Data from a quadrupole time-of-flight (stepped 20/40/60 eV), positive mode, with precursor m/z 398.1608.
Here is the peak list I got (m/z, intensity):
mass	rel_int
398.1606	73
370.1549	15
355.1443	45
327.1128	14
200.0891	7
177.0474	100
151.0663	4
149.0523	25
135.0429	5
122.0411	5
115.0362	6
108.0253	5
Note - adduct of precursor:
[M+H]+
State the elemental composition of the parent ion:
C18H20F4N5O+
Molecular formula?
C18H19F4N5O
Write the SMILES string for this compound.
Cc1nnnn1-c1ccc(C(=O)N2CCC(C(F)(F)F)C3(CCC3)C2)c(F)c1
